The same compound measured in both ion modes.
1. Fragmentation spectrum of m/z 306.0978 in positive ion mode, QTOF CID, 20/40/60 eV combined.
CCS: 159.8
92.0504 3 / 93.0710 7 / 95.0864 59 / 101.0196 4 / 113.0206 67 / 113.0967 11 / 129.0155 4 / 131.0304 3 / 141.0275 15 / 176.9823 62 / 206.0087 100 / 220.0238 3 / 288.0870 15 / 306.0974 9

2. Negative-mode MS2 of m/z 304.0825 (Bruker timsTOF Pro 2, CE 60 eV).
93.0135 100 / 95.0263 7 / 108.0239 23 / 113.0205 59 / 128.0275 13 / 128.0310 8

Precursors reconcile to 305.0905 from 306.0978 as [M+H]+, 305.0898 from 304.0825 as [M-H]-.
What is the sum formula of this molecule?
C13H17F2NO3S
Key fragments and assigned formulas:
from the [M-H]- precursor, 113.0205 C6H3F2-; 93.0135 C6H2F-
Give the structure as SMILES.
CC1CC(CNS(=O)(=O)c2cc(F)ccc2F)CCO1
Assigned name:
2,5-difluoro-N-[(2-methyloxan-4-yl)methyl]benzene-1-sulfonamide
